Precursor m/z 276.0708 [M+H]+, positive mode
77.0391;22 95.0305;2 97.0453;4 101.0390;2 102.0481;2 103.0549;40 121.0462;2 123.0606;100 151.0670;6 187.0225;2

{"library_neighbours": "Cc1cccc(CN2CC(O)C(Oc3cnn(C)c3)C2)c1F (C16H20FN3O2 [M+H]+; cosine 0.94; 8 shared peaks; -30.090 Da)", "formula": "C11H14FNO4S", "smiles": "Cc1cc(S(=O)(=O)N(C)CC(=O)O)cc(C)c1F", "instrument": "Bruker timsTOF Pro 2", "collision_energy": "40 eV", "ccs": "169.4"}
